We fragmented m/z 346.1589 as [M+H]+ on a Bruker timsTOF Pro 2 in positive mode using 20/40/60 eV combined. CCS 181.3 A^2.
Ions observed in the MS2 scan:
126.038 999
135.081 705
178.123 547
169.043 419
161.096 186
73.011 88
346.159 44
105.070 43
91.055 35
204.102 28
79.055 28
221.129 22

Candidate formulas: C26H19N (-0.4 ppm), C18H23N3O2S (+1.5 ppm), C15H27N3O2S2 (-8.2 ppm), C11H28N3O5PS (+8.4 ppm), C11H24FN3O8 (-9.0 ppm); 58 CHNOPSFCl formulas within 10 ppm. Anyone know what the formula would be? C18H23N3O2S. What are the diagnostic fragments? 91.055 = benzyl/tropylium. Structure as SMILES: Cc1cnc(C(C)NC(=O)N2CCCc3cc(OC)ccc3C2)s1.
